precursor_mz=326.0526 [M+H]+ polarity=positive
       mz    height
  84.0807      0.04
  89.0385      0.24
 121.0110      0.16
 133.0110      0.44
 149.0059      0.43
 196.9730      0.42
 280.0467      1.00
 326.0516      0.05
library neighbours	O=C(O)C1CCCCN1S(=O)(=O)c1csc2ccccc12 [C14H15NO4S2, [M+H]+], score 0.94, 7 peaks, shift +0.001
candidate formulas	C10H16Cl2F3NO3 (-1.9 ppm), C14H15NO4S2 (+3.3 ppm), C19H10ClF2N (-5.1 ppm), C13H11NO9 (+6.0 ppm), C7H7F4N9S (-8.6 ppm); 84 CHNOPSFCl formulas within 10 ppm
formula	C14H15NO4S2
fragments	280.0467 C13H14NO2S2+; 196.9730 C8H5O2S2+; 133.0110 C8H5S+; 84.0807 C5H10N+
smiles	CC1CCC(C(=O)O)N1S(=O)(=O)c1csc2ccccc12
name	rac-(2R,5R)-1-(1-benzothiophene-3-sulfonyl)-5-methylpyrrolidine-2-carboxylic acid
instrument	Bruker timsTOF Pro 2
collision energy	20/40/60 eV combined
ccs	162.4
